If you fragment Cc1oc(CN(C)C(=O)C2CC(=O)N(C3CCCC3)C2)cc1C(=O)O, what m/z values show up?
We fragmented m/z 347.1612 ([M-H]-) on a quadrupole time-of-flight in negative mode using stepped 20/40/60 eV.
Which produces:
[112.040] 7; [124.077] 29; [137.025] 3; [209.129] 4; [221.130] 7; [234.101] 43; [249.125] 72; [303.172] 100; [347.161] 65
